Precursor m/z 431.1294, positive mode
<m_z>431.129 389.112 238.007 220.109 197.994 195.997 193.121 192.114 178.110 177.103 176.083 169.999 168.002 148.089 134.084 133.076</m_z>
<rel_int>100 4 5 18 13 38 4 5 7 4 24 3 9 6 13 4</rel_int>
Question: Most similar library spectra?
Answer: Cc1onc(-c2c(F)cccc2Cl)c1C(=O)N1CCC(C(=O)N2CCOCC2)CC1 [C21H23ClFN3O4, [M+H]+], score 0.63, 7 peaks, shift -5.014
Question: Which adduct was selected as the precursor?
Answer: [M+H]+
Question: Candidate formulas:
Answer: C20H27ClO6S (+1.0 ppm), C21H20ClFN4O3 (+3.1 ppm), C20H24ClFO7 (+6.2 ppm); 260 CHNOPSFCl formulas within 10 ppm
Question: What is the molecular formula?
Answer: C21H20ClFN4O3
Question: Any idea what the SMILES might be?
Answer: Cc1onc(-c2c(F)cccc2Cl)c1C(=O)NCc1ccnc(N2CCOCC2)c1
Question: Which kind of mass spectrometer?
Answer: Bruker timsTOF Pro 2
Question: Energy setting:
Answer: stepped 20/40/60 eV
Question: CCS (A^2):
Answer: 199.9
